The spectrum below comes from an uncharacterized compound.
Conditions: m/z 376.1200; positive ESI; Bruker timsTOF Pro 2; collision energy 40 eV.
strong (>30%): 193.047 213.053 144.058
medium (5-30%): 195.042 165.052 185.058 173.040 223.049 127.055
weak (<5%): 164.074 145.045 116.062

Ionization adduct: [M+H]+. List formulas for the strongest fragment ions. 213.053 C11H8F3O+; 195.042 C11H6F3+; 193.047 C11H7F2O+; 185.058 C10H8F3+; 164.074 C6H14NO2S+; 145.045 C10H6F+. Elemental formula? C17H20F3NO3S. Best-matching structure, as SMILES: CCN(C(=O)C1CC1c1ccccc1C(F)(F)F)C1CCS(=O)(=O)C1.
